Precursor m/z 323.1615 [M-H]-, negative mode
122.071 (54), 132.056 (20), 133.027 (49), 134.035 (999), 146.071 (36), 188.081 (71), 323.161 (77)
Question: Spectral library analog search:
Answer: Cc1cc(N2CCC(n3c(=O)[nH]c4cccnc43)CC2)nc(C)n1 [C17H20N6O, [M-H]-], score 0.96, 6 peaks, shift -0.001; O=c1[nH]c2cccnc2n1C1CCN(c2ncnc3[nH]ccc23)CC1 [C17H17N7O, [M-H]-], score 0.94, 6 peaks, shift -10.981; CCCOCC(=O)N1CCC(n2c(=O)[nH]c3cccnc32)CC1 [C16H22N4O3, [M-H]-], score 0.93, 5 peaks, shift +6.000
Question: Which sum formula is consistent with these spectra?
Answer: C17H20N6O
Question: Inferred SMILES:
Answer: CCc1cc(N2CCC(n3c(=O)[nH]c4cccnc43)CC2)ncn1
Question: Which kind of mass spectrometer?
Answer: Orbitrap ID-X
Question: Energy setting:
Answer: 45% (normalized)
